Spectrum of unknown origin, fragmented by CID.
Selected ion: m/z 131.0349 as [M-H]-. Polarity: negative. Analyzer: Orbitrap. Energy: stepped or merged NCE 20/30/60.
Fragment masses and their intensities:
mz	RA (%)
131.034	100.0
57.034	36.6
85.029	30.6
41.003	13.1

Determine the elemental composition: C5H8O4
Give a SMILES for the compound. O=C(O)C1(O)CCOC1
